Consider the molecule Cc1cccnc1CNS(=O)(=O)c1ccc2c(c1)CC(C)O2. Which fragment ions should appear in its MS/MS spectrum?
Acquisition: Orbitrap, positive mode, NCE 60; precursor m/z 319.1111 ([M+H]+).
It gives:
(79.054,100) <C6H7+> / (161.071,85) / (106.065,76) <C7H8N+> / (149.059,66) / (124.075,56) / (151.075,48)
(105.069,44) <C8H9+> / (103.054,43) <C8H7+> / (95.049,25) / (133.064,19) <C9H9O+> / (77.038,10) <C6H5+> / (121.076,9) <C7H9N2+>
(107.049,9) <C7H7O+> / (185.038,9) <C7H9N2O2S+> / (121.065,8) <C8H9O+>
